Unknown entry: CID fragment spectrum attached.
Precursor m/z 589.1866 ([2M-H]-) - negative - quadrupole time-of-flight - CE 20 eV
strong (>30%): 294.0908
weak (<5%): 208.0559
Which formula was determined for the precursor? C30H35Cl2N2O6-. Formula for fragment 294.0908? C15H17ClNO3-. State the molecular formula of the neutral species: C15H18ClNO3. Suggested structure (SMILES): C1(N(CC(C)C(=O)O)C(=O)c2ccc(C)c(Cl)c2)CC1.
